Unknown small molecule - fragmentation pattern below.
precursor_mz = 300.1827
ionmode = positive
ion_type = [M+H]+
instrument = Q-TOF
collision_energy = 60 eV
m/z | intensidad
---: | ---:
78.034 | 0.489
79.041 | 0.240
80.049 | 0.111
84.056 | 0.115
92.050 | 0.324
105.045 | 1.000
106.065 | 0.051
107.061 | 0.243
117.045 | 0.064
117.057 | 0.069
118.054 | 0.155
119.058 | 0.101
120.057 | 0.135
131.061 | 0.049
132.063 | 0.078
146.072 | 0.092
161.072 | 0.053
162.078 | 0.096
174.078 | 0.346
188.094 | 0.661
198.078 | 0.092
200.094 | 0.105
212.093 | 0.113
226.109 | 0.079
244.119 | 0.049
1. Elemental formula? C16H21N5O
2. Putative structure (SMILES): n1ccccc1-c1nnc(N2CCOCC3(CC3)C2)n1CC
